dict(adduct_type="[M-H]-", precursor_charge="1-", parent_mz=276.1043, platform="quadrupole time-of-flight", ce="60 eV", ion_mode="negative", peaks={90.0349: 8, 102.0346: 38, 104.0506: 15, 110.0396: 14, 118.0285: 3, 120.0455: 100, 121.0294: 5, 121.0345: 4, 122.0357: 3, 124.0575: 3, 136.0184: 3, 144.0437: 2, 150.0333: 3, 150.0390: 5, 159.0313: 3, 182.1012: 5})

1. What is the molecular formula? C15H16FNO3
2. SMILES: O=C(O)Cc1ccc(NC(=O)C2CC=CCC2)cc1F
